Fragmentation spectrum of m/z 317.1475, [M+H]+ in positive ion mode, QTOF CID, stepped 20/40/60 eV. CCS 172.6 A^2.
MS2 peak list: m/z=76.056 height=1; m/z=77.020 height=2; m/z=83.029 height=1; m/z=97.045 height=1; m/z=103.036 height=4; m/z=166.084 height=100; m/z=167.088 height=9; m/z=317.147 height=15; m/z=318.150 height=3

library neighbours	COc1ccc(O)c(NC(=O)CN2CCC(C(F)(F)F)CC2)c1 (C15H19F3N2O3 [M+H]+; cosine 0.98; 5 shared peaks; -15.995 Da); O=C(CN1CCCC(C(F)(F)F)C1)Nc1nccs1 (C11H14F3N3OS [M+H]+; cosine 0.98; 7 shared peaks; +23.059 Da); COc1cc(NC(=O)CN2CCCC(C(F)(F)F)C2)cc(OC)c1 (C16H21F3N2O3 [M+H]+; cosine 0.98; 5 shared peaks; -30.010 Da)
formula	C15H19F3N2O2
fragments	166.084 C7H11F3N+; 103.036 C5H5F2+
smiles	COc1cccc(NC(=O)CN2CCCC(C(F)(F)F)C2)c1
